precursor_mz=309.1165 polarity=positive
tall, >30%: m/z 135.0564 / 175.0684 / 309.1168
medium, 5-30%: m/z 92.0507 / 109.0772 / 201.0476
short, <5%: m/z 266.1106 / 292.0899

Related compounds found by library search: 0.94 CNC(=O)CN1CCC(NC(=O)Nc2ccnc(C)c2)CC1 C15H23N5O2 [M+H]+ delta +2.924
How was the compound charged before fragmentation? [M+H]+
What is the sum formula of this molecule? C14H14F2N4O2
SMILES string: O=C(NCc1cccnc1)Nc1cccc(OCC(F)F)n1
Name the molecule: 3-[6-(2,2-difluoroethoxy)pyridin-2-yl]-1-[(pyridin-3-yl)methyl]urea
MS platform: Bruker timsTOF Pro 2
CE: 20 eV
CCS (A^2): 169.8
